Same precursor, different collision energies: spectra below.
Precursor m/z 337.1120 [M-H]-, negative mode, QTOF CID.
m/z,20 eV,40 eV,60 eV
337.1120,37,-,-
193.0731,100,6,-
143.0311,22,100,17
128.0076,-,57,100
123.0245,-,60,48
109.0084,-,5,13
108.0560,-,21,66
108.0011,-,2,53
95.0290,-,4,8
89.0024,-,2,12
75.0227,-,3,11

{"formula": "C15H16F2N4O3", "smiles": "COc1ccc(F)c(C(=O)NCC2CCC(c3ncn[nH]3)O2)c1F"}
